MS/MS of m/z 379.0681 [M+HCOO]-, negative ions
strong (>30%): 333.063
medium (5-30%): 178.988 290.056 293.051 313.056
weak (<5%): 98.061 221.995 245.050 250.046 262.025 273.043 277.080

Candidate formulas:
C14H14ClF3N2O2 (+0.9 ppm), C12H19ClN4OS2 (+3.0 ppm), C10H10ClF3N8 (+9.0 ppm); 98 CHNOPSFCl formulas within 10 ppm
Give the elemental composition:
C14H14ClF3N2O2
Fragment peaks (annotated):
333.063 C14H13ClF3N2O2-, 313.056 C14H12ClF2N2O2-, 290.056 C13H12ClF3NO-, 221.995 C8H4ClF3NO-, 178.988 C7H3ClF3-
List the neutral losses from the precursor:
CH2O2 (formic acid from the adduct) to 333.063
Compound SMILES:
CC1CN(C(=O)c2ccc(Cl)c(C(F)(F)F)c2)CC1C(N)=O
Instrument:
Bruker timsTOF Pro 2
Collision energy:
20/40/60 eV combined
CCS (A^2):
180.6
